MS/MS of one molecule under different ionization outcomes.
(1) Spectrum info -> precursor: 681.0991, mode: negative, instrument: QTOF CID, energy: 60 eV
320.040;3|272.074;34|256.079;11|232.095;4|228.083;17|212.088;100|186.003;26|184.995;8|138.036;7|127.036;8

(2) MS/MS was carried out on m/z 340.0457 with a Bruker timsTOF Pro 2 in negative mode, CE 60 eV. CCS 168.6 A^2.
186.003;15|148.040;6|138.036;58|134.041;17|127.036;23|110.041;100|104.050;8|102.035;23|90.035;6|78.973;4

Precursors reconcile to 341.0532 from 681.0991 as [2M-H]-; 341.0530 from 340.0457 as [M-H]-.
{"formula": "C15H13F2NO4S", "fragments": "from the [2M-H]- precursor, 186.003 C7H5FNO2S-; 127.036 C7H5F2-", "smiles": "c1(CS(=O)(=O)NCc2cccc(C(=O)O)c2)c(F)cccc1F"}
